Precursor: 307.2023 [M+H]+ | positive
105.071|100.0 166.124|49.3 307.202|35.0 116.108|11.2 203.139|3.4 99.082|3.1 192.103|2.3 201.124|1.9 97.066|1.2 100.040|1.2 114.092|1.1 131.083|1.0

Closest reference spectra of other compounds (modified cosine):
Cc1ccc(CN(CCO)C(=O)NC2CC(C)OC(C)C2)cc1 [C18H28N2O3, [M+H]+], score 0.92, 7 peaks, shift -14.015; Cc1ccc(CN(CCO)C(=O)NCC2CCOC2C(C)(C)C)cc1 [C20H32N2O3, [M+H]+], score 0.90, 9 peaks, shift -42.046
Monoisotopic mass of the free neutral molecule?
306.1943
Formulas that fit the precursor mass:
C17H26N2O3 (+2.2 ppm), C15H31O4P (-3.2 ppm), C12H24F2N6O (-9.6 ppm); 14 CHNOPSFCl formulas within 10 ppm
Write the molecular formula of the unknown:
C17H26N2O3
Which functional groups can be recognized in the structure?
alcohol, urea, benzene ring
Q: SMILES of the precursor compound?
CC(NC(=O)N(CCO)Cc1ccc(C)cc1)C1CCOC1
Instrument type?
Bruker timsTOF Pro 2
Energy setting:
20 eV
CCS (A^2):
172.8
